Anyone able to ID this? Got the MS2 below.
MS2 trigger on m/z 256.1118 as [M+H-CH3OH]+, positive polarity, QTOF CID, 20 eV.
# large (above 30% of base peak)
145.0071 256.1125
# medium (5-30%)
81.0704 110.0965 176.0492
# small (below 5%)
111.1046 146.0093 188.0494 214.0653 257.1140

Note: [M+H-CH3OH]+ assumed; M = 256.1118 + 31.0189 = 287.1307 Da.
Within 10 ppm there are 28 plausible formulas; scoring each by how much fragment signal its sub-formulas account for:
C12H18F5NO -0.4 ppm, 81%
C10H15F2N7O +0.4 ppm, 28%
C12H21N3O3S +1.3 ppm, 95%
C9H22FN3O4S -2.7 ppm, 24%
Formula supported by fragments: C12H21N3O3S, +1.3 ppm, RDBE 4.
Going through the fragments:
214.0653 C8H12N3O2S+, loss of C3H6
188.0494 C6H10N3O2S+, loss of C5H8
176.0492 C5H10N3O2S+, loss of C6H8
145.0071 C4H5N2O2S+, loss of C7H13N
110.0965 C7H12N+, loss of C4H6N2O2S
81.0704 C6H9+, loss of C5H9N3O2S
The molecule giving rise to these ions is COC1CCC(N(C)S(=O)(=O)c2cnn(C)c2)CC1 (C12H21N3O3S).
